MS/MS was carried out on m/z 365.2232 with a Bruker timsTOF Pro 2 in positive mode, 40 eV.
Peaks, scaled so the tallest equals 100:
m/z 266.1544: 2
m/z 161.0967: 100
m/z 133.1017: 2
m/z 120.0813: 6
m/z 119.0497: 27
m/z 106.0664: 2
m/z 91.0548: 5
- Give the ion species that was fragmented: [M+H]+
- Anyone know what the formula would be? C23H28N2O2
- SMILES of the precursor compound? CC1(C)Cc2cccc(CNc3cccc(CN4CCCCC4=O)c3)c2O1
